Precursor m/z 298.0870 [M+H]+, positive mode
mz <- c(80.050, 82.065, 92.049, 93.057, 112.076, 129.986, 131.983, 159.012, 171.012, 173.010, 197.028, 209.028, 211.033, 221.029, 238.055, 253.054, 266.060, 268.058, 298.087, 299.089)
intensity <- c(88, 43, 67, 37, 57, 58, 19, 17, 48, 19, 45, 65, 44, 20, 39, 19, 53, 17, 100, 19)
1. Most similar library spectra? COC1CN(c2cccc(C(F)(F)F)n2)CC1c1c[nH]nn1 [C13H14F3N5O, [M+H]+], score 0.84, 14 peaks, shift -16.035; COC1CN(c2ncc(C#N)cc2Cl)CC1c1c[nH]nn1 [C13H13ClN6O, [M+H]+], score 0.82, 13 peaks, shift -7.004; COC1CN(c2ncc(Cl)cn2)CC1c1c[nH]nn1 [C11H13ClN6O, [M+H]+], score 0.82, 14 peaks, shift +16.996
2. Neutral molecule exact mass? 297.0793
3. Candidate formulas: C12H13ClFN5O (+1.5 ppm), C9H14ClF2N5O2 (-2.3 ppm), C12H16ClN5S (-6.0 ppm), C9H16F5NO2S (-8.3 ppm), C17H15NO2S (-8.8 ppm); 45 CHNOPSFCl formulas within 10 ppm
4. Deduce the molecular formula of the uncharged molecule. C12H13ClFN5O
5. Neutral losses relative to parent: CH4O (methanol) to 266.060
6. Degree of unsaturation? 8
7. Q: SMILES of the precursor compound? COC1CN(c2ncc(Cl)cc2F)CC1c1c[nH]nn1
8. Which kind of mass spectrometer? Bruker timsTOF Pro 2
9. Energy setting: 20/40/60 eV combined
10. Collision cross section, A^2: 161.4
